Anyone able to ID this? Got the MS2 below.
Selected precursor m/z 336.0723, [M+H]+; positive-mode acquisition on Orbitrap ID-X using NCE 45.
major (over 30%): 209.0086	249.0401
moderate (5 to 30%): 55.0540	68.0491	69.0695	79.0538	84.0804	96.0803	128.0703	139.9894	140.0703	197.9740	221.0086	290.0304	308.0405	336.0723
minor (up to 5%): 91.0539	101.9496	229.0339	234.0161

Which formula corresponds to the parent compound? C13H13ClF3N3O2. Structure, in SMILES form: O=C1OCCN1C1CCN(c2ncc(C(F)(F)F)cc2Cl)C1.
